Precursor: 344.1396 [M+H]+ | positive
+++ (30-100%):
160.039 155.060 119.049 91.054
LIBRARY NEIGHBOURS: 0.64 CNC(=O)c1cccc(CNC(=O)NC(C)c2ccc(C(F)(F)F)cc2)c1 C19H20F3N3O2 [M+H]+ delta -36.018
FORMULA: C21H17N3O2
FRAGMENTS: 160.039 C9H6NO2+; 155.060 C10H7N2+; 91.054 C7H7+
RDBE: 15
SMILES: N#Cc1ccc2[nH]cc(CCCCN3C(=O)c4ccccc4C3=O)c2c1
INSTRUMENT: Orbitrap ID-X
COLLISION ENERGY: NCE 60
